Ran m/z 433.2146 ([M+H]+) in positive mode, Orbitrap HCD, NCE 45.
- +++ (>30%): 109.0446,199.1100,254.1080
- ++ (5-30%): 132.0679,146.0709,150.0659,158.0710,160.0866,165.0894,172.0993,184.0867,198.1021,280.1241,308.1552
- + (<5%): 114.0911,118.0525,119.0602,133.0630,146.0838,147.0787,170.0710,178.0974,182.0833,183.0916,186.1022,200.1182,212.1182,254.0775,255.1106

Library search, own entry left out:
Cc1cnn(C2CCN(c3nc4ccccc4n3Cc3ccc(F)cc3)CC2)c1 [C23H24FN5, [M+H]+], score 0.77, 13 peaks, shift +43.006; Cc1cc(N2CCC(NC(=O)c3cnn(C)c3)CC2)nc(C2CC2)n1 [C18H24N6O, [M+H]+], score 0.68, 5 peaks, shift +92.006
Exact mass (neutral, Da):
432.2074
Formulas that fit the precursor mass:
C24H25FN6O (-0.1 ppm), C12H29FN8O8 (-4.4 ppm), C15H33FN4O7S (+4.5 ppm); 69 CHNOPSFCl formulas within 5 ppm
Molecular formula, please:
C24H25FN6O
Give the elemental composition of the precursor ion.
C24H26FN6O+
Mass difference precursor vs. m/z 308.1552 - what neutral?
C5H7N3O
Compound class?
Benzimidazoles
What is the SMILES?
CN(c1nccc(=O)[nH]1)C1CCN(c2nc3ccccc3n2Cc2ccc(F)cc2)CC1
Name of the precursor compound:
Mizolastine
